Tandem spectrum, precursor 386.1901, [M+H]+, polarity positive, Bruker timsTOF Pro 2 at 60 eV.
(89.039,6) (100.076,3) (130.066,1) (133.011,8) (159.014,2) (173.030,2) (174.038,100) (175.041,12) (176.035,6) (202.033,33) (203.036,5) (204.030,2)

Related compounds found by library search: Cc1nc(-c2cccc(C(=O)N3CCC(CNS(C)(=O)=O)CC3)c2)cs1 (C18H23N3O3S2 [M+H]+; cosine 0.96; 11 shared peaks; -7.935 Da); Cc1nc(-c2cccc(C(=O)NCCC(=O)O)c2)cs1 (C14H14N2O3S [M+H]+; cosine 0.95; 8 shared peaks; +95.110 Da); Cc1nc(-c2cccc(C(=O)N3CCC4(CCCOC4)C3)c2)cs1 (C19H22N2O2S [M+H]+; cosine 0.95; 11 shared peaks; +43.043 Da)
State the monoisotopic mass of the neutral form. 385.1824
Best-fit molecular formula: C21H27N3O2S
Label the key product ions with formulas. 202.033 C11H8NOS+; 174.038 C10H8NS+; 89.039 C7H5+
Substructure-indicative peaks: 100.076 = methylene-morpholinium
Elucidated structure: Cc1nc(-c2cccc(C(=O)N3CCCC(CN4CCOCC4)C3)c2)cs1
Exam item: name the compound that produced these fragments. 4-{[(3R)-1-[3-(2-methyl-1,3-thiazol-4-yl)benzoyl]piperidin-3-yl]methyl}morpholine
